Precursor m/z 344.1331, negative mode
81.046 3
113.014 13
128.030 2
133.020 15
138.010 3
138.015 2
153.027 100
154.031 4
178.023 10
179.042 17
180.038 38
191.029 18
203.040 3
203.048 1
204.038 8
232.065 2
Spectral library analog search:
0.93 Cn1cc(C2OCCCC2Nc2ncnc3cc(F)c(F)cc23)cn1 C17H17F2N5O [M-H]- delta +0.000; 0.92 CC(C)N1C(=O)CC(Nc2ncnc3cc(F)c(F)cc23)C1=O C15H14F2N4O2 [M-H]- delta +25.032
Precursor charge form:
[M-H]-
Exact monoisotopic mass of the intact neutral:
345.1401
Candidate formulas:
C17H17F2N5O (+0.8 ppm), C10H25FN5O3PS (+1.2 ppm), C11H20ClN9O2 (-7.2 ppm), C12H23F3N3O3P (-7.3 ppm), C16H19N5O4 (-9.6 ppm); 60 CHNOPSFCl formulas within 10 ppm
Neutral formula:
C17H17F2N5O
Fragment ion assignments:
180.038 C8H4F2N3-; 179.042 C9H5F2N2-; 178.023 C8H2F2N3-
From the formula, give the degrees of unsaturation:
11
Moieties:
benzene ring; imidazole; pyrimidine; aryl fluoride
Structure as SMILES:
Cn1ccnc1C1OCCCC1Nc1ncnc2cc(F)c(F)cc12
Which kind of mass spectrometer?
Bruker timsTOF Pro 2
Collision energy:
60 eV
Collision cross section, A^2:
177.9
